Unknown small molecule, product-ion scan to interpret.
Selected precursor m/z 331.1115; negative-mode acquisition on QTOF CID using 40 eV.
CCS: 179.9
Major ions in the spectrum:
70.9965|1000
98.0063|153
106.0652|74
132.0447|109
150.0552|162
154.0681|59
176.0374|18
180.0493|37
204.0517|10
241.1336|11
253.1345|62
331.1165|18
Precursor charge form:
[M-H]-
Best-fit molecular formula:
C17H20N2O3S
Does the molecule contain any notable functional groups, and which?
carboxylic acid; amide; benzene ring; thiazole
Output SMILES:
Cc1ccc(C(=O)O)cc1NC(=O)Cc1csc(C(C)(C)C)n1
State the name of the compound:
3-[2-(2-tert-butyl-1,3-thiazol-4-yl)acetamido]-4-methylbenzoic acid
